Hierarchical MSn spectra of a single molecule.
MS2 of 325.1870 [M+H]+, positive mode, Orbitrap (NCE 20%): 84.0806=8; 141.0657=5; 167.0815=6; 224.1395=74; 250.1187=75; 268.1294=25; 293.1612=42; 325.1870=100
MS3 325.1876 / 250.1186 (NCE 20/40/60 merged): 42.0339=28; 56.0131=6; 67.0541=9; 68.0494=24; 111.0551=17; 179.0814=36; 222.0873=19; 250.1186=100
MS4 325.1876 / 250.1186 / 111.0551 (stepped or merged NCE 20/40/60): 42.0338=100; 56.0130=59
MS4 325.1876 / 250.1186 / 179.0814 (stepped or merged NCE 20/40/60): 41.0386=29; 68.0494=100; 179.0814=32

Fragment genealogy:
C15H25N4O4+, minus C3H9NO gives C12H16N3O3+, minus C7H9NO2 gives C5H7N2O+
C15H25N4O4+, minus C3H9NO gives C12H16N3O3+, minus C3H5NO gives C9H11N2O2+
Chemical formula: C15H24N4O4. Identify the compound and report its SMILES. COCCNC(=O)N1CCC(N2CC(=O)N(C3CC3)C2=O)CC1.
